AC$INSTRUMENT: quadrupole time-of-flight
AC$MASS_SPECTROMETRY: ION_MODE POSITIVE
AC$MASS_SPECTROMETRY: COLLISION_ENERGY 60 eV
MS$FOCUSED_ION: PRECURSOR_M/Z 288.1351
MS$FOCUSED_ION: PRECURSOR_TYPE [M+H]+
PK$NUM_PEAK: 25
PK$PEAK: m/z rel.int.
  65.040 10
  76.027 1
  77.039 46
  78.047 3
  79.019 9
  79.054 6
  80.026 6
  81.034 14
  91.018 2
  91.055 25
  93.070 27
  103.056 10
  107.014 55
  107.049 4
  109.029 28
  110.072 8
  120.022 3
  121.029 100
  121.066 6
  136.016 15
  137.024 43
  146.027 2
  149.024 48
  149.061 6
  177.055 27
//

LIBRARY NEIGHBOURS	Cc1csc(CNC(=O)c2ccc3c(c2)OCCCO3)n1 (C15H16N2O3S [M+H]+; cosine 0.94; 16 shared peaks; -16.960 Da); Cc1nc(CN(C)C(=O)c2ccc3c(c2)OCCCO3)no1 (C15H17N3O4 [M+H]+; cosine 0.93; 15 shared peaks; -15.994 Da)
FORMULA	C15H17N3O3
SMILES	CN(C(=O)c1ccc2c(c1)OCCCO2)c1cnn(C)c1
